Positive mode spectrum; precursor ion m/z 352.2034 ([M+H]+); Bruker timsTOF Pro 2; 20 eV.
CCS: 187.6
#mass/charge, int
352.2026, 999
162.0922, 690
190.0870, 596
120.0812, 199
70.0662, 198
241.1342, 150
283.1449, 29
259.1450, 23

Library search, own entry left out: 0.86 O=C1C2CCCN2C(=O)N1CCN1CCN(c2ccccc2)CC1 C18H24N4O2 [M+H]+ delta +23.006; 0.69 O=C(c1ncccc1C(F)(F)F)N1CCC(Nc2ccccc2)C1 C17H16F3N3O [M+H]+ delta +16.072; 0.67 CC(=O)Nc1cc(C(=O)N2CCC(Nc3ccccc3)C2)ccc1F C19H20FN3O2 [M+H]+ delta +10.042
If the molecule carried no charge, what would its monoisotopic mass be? 351.1947
Possible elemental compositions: C13H27ClFN7O (+3.3 ppm), C12H27FN7O2P (+3.8 ppm), C21H25N3O2 (+4.1 ppm), C13H26F5N3O2 (+4.6 ppm), C14H30FN5S2 (+9.8 ppm); 30 CHNOPSFCl formulas within 10 ppm
Anyone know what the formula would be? C21H25N3O2
Exercise: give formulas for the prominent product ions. 241.1342 C15H17N2O+; 190.0870 C11H12NO2+; 162.0922 C10H12NO+; 120.0812 C8H10N+; 70.0662 C4H8N+
Interpret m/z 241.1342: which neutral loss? C6H9NO
Molecule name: N,3-diphenyl-2-[2-(pyrrolidin-2-yl)acetamido]propanamide
SMILES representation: O=C(CC1CCCN1)NC(Cc1ccccc1)C(=O)Nc1ccccc1
